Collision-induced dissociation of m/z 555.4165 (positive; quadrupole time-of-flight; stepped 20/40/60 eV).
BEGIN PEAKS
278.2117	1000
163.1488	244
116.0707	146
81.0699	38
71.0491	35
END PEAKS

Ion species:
[2M+H]+
Formula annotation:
C17H27NO2
Give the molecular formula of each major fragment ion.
278.2117 C17H28NO2+; 163.1488 C12H19+; 116.0707 C5H10NO2+; 81.0699 C6H9+; 71.0491 C4H7O+
Substructure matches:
amide
Elucidated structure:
CC(NC(=O)C1CCCO1)C12CC3CC(CC(C3)C1)C2
